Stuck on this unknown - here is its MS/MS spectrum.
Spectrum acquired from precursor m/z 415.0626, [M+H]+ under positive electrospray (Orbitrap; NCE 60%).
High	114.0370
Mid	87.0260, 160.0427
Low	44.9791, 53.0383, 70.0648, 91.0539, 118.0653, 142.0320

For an [M+H]+ ion, the uncharged species has mass 415.0626 - 1.0073 = 414.0553 Da.
Formula: C16H18N2O7S2, -0.5 ppm, RDBE 9 (one of 146 candidates at 5 ppm).
Here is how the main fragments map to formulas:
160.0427 C6H10NO2S+, loss of C10H9NO5S
142.0320 C6H8NOS+, loss of C10H11NO6S
114.0370 C5H8NS+, loss of C11H11NO7S
87.0260 C4H7S+, loss of C12H12N2O7S
70.0648 C4H8N+, loss of C12H11NO7S2
Annotation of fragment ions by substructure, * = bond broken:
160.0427 *C1SC(C)(C)C(C(=O)O)N1*
Top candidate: Sulbenicillin, C16H18N2O7S2, SMILES CC1(C)SC2C(NC(=O)C(c3ccccc3)S(=O)(=O)O)C(=O)N2C1C(=O)O
